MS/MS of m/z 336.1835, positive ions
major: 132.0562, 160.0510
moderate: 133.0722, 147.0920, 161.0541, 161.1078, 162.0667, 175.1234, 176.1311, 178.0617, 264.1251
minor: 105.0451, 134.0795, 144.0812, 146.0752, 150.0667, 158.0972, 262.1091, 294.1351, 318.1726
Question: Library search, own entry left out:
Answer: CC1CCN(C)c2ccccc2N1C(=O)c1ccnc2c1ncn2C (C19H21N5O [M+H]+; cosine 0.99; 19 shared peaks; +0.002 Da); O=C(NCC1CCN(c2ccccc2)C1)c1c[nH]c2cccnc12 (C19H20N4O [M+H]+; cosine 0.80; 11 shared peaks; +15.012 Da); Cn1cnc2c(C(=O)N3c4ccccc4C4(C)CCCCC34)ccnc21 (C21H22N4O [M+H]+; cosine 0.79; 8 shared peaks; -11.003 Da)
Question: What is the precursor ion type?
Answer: [M+H-H2O]+
Question: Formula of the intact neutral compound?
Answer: C19H23N5O2
Question: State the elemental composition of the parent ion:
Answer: C19H22N5O+
Question: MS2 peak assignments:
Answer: 264.1251 C15H14N5+; 176.1311 C11H16N2+; 162.0667 C8H8N3O+; 160.0510 C8H6N3O+; 132.0562 C7H6N3+
Question: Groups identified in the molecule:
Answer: methoxy, aniline nitrogen, urea, benzene ring, piperazine, pyrimidine
Question: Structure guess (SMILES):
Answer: C1CN(c2ccccc2OC)CCN1C(=O)Nc1cnc(C2CC2)nc1
Question: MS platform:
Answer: Bruker timsTOF Pro 2
Question: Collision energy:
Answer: 40 eV
Question: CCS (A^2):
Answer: 174.5
